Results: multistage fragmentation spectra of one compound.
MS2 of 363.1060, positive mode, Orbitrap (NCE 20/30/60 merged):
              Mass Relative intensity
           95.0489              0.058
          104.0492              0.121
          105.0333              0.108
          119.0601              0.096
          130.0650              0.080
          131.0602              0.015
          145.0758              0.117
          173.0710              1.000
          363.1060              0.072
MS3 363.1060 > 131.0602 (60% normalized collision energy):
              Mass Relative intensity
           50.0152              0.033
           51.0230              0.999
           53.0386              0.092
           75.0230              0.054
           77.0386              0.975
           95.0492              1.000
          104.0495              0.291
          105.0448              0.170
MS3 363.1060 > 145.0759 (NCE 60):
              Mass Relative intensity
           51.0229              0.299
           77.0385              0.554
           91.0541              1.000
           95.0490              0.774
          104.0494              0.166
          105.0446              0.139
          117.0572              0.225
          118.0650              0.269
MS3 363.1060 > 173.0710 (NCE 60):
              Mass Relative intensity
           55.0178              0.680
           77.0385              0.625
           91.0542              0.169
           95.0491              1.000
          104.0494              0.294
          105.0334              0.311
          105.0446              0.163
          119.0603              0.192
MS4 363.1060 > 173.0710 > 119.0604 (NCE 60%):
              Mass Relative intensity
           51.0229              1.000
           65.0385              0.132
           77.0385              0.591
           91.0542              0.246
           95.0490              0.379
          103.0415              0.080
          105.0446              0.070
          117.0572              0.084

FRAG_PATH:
C17H14F3N4O2+ -(C9H7F3N2O2)-> C8H7N2+
C17H14F3N4O2+ -(C8H5F3N2O2)-> C9H9N2+
C17H14F3N4O2+ -(C7H5F3N2O)-> C10H9N2O+ -(C3H2O)-> C7H7N2+
The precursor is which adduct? [M+H]+
Give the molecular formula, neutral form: C17H13F3N4O2
Structure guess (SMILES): FC(F)(F)c1cc(C(=O)NCCc2nnc(-c3ccccc3)o2)ccn1
